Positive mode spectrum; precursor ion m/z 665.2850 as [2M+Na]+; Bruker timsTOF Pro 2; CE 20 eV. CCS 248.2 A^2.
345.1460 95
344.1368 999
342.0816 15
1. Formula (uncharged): C19H19N3O2
